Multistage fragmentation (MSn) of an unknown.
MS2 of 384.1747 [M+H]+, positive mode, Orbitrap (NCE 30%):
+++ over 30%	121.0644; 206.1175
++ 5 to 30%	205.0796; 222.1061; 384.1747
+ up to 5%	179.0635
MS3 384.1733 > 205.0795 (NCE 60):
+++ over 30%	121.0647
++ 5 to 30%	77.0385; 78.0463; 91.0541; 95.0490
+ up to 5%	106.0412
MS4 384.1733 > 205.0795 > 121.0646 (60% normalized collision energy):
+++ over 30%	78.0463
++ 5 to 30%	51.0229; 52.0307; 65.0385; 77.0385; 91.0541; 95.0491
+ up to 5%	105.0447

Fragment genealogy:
C21H26N3O2S+ -(C10H13NO2)-> C11H13N2S+
- Neutral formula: C21H25N3O2S
- Structure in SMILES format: COc1ccc(CCC(=O)NCCn2nc(C)c(-c3cccs3)c2C)cc1
